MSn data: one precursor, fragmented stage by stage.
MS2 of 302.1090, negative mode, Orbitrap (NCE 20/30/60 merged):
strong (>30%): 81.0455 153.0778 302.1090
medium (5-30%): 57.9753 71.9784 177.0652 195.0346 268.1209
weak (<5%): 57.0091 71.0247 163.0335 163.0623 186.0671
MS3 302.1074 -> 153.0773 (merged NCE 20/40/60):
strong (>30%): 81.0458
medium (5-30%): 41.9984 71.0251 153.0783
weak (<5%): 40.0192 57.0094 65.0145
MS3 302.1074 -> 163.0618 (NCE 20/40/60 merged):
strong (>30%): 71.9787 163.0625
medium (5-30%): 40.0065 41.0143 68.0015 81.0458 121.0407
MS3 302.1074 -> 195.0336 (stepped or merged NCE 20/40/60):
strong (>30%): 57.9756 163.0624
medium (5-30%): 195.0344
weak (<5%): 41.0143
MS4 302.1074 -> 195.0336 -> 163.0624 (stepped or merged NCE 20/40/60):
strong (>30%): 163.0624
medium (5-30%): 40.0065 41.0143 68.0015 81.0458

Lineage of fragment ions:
C14H16N5OS- -(C8H7NS)-> C6H9N4O-
C14H16N5OS- -(C7H9N)-> C7H7N4OS- -(S)-> C7H7N4O-
Adduct	[M-H]-
Formula	C14H17N5OS
Smiles	Cc1ccn(CC(=O)NNC(=S)NCc2ccccc2)n1
